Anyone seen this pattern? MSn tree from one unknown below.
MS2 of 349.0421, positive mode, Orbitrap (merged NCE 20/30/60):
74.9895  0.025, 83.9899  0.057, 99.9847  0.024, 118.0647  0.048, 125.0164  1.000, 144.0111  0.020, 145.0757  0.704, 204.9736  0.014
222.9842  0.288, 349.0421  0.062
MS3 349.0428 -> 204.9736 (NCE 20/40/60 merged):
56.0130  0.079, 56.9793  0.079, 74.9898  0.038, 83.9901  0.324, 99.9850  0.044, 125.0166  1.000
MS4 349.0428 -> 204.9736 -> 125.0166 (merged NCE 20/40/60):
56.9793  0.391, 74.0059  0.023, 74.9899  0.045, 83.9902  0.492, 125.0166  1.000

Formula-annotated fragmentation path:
C14H13N4O3S2+ -(C9H8N2)-> C5H5N2O3S2+ -(O3S)-> C5H5N2S+
{"adduct": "[M+H]+", "formula": "C14H12N4O3S2", "smiles": "O=S(=O)(NC(=O)c1cnc(C)s1)c1cnn(-c2ccccc2)c1"}
